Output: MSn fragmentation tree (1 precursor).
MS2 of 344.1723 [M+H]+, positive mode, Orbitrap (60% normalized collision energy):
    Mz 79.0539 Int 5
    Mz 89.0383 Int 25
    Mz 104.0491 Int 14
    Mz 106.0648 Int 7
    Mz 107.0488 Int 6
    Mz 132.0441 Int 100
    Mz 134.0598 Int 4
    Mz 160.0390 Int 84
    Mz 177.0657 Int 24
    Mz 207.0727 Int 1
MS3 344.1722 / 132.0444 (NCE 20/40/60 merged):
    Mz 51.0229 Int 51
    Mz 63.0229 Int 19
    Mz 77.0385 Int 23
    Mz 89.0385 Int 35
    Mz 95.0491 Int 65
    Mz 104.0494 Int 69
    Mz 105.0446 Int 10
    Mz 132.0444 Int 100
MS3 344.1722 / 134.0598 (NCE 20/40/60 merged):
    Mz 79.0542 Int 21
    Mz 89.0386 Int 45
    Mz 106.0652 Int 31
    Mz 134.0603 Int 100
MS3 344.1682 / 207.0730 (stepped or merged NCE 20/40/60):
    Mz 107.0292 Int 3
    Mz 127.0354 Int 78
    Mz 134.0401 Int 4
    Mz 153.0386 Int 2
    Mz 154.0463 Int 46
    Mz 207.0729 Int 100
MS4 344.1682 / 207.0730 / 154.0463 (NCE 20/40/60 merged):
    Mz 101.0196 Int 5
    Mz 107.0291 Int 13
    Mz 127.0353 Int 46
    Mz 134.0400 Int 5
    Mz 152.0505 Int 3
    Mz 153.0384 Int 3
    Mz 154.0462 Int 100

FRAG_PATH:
C17H22N5O3+, minus C9H16N4O2 gives C8H6NO+
C17H22N5O3+, minus C9H14N4O2 gives C8H8NO+
Which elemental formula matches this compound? C17H21N5O3. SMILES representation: Cc1noc(C2CCN(C(=O)c3ccc(CNC(N)=O)cc3)CC2)n1. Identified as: ({4-[4-(3-methyl-1,2,4-oxadiazol-5-yl)piperidine-1-carbonyl]phenyl}methyl)urea.
